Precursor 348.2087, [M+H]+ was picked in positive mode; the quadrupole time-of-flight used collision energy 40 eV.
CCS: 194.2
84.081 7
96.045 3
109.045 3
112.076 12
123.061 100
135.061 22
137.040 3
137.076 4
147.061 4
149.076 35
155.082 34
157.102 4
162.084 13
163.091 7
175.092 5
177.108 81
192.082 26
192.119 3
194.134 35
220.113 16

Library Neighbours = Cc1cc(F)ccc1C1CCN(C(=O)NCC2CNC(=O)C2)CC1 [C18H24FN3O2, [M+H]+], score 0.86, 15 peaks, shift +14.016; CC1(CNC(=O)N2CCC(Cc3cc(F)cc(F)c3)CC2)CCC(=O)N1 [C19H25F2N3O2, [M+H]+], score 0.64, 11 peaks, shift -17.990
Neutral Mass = 347.2009
Formula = C19H26FN3O2
Smiles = C1CC(C)(CNC(=O)N2CCC(c3ccc(F)cc3C)CC2)NC1=O
